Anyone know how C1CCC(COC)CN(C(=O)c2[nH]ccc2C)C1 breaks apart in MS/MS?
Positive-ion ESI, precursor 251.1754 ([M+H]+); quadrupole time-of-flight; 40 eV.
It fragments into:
112.112 [100] "C7H14N+"
108.045 [64] "C6H6NO+"
144.139 [59] "C8H18NO+"
95.086 [10] "C7H11+"
80.049 [9] "C5H6N+"
110.098 [6] "C7H12N+"
84.081 [5] "C5H10N+"
70.065 [3] "C4H8N+"
Ion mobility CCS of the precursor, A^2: 154.3
